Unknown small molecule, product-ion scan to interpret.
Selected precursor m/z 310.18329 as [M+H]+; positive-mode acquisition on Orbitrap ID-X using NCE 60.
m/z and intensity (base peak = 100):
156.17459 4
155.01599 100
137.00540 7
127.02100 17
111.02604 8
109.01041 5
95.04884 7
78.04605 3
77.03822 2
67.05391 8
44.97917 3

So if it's [M+H]+, the molecule itself is 310.18329 - 1.0073 = 309.1760 Da.
Of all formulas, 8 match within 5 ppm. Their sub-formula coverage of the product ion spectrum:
C17H27NO2S -0.8 ppm, 100%
C15H21F2N5 -1.6 ppm, 72%
C12H28ClN5S +2.0 ppm, 9%
C10H27N7S2 -3.0 ppm, 9%
C10H24FN7OS +4.2 ppm, 30%
The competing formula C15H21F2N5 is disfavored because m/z 127.02100, explained by C17H27NO2S as C6H7OS+, is not a subformula ion of it.
Since C17H27NO2S explains more fragment intensity than any rival, it was chosen (-0.8 ppm, RDBE 5).
Fragment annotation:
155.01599 C7H7O2S+, loss of C10H21N
137.00540 C7H5OS+, loss of C10H23NO
127.02100 C6H7OS+, loss of C11H21NO
111.02604 C6H7S+, loss of C11H21NO2
67.05391 C5H7+, loss of C12H21NO2S
Substructures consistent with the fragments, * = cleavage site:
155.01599 *Cc1cc(C(=O)O)sc1C
137.00540 *Cc1cc(C(*)=O)sc1C
127.02100 *C(=O)c1cc(*)c(C)s1
111.02604 *Cc1cc(*)sc1C
The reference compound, Cc1sc(C(=O)O)cc1CN1CCCC(C(C)(C)C)CC1, has the formula C17H27NO2S.
